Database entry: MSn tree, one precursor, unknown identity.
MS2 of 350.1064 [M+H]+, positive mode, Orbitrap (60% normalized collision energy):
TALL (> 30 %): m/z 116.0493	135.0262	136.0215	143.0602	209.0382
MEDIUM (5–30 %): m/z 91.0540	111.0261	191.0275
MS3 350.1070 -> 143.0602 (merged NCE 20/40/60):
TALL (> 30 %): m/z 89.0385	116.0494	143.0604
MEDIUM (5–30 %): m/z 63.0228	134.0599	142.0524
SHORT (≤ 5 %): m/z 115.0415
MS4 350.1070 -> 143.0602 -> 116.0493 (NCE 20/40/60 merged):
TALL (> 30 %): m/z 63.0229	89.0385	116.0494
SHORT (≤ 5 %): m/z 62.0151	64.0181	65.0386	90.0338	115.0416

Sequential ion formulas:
C18H16N5OS+ -(C9H9N3OS)-> C9H7N2+ -(CHN)-> C8H6N+
{"formula": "C18H15N5OS", "smiles": "Cc1ccc(-c2cc(C(=O)NN=Cc3c[nH]c4ccccc34)n[nH]2)s1"}
